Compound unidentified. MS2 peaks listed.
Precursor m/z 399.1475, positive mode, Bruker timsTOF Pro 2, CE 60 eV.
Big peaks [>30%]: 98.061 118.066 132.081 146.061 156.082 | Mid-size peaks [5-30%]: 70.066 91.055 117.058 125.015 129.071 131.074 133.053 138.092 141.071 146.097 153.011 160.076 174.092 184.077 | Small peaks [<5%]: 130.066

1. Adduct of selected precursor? [M+H]+
2. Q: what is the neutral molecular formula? C22H23ClN2O3
3. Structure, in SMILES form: O=C1Cc2cc(CCCC(=O)N3CCC(Oc4cccc(Cl)c4)C3)ccc2N1
